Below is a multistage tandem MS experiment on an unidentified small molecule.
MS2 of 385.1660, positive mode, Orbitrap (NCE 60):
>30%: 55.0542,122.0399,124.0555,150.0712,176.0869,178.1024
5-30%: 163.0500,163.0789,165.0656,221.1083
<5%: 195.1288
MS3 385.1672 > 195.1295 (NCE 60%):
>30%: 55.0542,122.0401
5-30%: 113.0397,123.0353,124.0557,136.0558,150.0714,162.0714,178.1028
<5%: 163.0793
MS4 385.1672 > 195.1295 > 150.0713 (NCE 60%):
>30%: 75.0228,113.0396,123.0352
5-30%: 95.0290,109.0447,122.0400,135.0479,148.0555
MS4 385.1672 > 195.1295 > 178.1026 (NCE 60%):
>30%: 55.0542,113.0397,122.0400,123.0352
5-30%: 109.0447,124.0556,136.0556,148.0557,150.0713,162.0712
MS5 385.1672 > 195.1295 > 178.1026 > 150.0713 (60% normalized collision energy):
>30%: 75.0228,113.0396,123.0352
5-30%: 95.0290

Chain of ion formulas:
C20H22FN4O3+ -(C9H6N2O3)-> C11H16FN2+ -(C2H7N)-> C9H9FN+
C20H22FN4O3+ -(C9H6N2O3)-> C11H16FN2+ -(H3N)-> C11H13FN+ -(C2H4)-> C9H9FN+
Q: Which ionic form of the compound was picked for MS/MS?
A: [M+H]+
Q: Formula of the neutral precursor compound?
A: C20H21FN4O3
Q: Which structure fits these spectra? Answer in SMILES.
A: Cn1c(=O)oc2cc(NC(=O)NCC3CCN(c4ccc(F)cc4)C3)ccc21
